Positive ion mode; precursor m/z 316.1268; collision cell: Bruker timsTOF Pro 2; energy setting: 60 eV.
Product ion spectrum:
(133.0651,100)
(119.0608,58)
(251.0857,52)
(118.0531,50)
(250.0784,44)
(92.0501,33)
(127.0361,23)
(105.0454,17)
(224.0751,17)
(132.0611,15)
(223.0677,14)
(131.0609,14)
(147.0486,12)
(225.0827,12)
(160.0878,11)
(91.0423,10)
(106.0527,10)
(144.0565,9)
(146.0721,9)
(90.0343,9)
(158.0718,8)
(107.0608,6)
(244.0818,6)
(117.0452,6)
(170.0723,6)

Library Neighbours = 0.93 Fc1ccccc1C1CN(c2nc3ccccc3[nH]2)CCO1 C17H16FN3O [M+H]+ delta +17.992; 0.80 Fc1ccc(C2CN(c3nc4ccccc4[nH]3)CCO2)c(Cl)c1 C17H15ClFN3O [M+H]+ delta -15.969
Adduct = [M+H]+
Formula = C17H15F2N3O
Precursor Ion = C17H16F2N3O+
Groups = benzene ring; morpholine; imidazole; aryl fluoride
Smiles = Fc1ccc(C2CN(c3nc4ccccc4[nH]3)CCO2)c(F)c1
